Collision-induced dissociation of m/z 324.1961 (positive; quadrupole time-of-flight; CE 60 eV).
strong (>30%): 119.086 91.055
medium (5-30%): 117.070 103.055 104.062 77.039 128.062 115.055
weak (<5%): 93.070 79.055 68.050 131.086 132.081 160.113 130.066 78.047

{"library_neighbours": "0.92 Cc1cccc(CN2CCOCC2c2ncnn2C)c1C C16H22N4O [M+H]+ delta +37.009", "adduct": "[M+H]+", "neutral_mass": "323.1885", "formula": "C21H25NO2", "precursor_ion": "C21H26NO2+", "diagnostic_ions": "91.055 = benzyl/tropylium; 77.039 = phenyl", "smiles": "Cc1ccc(C)c(CC(=O)N2CCC(CO)(c3ccccc3)C2)c1", "name": "2-(2,5-dimethylphenyl)-1-[3-(hydroxymethyl)-3-phenylpyrrolidin-1-yl]ethan-1-one"}
